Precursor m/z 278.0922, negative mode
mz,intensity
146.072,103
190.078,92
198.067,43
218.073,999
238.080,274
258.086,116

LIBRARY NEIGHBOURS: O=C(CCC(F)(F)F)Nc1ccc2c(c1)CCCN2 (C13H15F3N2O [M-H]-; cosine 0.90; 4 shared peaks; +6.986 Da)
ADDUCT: [M-H]-
FORMULA: C11H13F4N3O
FRAGMENTS: 258.086 C11H11F3N3O-; 238.080 C11H10F2N3O-; 218.073 C11H9FN3O-; 190.078 C10H9FN3-; 146.072 C8H8N3-
SMILES: C(F)(F)C(F)(F)CNC(=O)c1[nH]nc2c1CCCC2
INSTRUMENT: Bruker timsTOF Pro 2
COLLISION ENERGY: stepped 20/40/60 eV
CCS: 178.1
